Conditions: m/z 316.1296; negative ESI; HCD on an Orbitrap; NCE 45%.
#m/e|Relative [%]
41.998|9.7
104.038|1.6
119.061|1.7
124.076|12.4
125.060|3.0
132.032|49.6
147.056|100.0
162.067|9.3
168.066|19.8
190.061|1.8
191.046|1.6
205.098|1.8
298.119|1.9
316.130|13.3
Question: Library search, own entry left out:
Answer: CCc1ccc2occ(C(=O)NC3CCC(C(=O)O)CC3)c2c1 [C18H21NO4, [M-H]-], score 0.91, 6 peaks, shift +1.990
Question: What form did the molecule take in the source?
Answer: [M-H]-
Question: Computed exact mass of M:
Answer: 317.1376
Question: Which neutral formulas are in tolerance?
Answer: C13H23ClF3NO2 (-0.2 ppm), C10H20N7O3P (+1.1 ppm), C11H19F4N3O3 (+2.0 ppm), C16H19N3O4 (-2.1 ppm); 18 CHNOPSFCl formulas within 5 ppm
Question: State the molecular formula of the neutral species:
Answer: C16H19N3O4
Question: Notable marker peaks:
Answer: 41.998 = cyanate
Question: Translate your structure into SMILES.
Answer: Cn1cc(C(=O)NC2CCC(C(=O)O)CC2)c(-c2ccco2)n1
